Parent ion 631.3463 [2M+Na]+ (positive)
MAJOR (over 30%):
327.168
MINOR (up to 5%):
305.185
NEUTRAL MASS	304.1787
FORMULA	C17H24N2O3
FRAGMENTS	327.168 C17H24N2NaO3+
INSTRUMENT	Bruker timsTOF Pro 2
COLLISION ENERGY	20 eV
CCS	251.3
